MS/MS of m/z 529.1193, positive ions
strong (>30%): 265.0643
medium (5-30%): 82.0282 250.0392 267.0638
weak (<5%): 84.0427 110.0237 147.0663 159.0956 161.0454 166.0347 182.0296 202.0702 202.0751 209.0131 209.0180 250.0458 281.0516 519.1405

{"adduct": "[2M+H]+", "formula": "C12H12N2O3S", "smiles": "Cc1cc(C(=O)Nc2cccc(S(C)=O)c2)on1", "instrument": "Bruker timsTOF Pro 2", "collision_energy": "stepped 20/40/60 eV", "ccs": "216.7"}
